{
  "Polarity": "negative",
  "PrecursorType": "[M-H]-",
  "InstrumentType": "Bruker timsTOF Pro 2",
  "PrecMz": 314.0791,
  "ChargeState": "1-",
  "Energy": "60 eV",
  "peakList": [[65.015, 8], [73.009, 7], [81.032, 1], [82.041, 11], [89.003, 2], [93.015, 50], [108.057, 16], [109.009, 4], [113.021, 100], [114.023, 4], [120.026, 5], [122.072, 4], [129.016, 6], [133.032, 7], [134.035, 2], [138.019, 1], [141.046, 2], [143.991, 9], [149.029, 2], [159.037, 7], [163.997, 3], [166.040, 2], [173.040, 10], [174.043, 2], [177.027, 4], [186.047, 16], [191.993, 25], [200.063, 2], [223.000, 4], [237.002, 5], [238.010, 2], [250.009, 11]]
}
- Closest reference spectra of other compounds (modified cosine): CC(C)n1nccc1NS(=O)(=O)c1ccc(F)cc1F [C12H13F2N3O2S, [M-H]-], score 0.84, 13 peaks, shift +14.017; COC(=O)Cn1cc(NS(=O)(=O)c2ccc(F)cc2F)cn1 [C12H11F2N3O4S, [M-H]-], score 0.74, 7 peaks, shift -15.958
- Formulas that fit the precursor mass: C12H14FN3O6 (-0.9 ppm), C13H15F2N3O2S (+3.4 ppm), C13H10FN7O2 (-5.2 ppm), C8H13F4N7S (-8.1 ppm), C12H23ClFNOS2 (-9.5 ppm); 52 CHNOPSFCl formulas within 10 ppm
- Write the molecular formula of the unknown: C13H15F2N3O2S
- Write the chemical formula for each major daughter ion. 250.009 C10H5FN3O2S-; 237.002 C9H4FN3O2S-; 113.021 C6H3F2-; 108.057 C5H6N3-; 93.015 C6H2F-; 82.041 C3H4N3-; 73.009 C6H-; 65.015 C3HN2-
- Neutral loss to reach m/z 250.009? C3H9F
- Proposed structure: c1cc(F)c(F)c(S(=O)(=O)Nc2ccnn2C(C)CC)c1
